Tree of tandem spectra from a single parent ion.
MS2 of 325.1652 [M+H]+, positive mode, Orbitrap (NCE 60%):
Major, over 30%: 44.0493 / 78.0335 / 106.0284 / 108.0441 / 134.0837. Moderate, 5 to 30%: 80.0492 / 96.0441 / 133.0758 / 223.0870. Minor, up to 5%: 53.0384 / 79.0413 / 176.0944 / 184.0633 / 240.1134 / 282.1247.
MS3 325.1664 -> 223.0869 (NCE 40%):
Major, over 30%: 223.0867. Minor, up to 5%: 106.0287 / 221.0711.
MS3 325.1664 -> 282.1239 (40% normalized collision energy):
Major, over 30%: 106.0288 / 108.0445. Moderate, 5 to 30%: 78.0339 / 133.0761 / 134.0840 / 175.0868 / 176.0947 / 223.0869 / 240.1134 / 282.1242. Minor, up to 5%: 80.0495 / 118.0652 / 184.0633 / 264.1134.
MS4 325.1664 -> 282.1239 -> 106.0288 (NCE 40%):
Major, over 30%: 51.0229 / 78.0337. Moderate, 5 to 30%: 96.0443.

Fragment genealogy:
C18H21N4O2+ -(C4H10N2O)-> C14H11N2O+
C18H21N4O2+ -(C2H5N)-> C16H16N3O2+ -(C10H12N2O)-> C6H4NO+
1. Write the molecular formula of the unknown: C18H20N4O2
2. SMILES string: CC(N)CC(=O)Nc1ccc2c(c1)CCN2C(=O)c1cccnc1
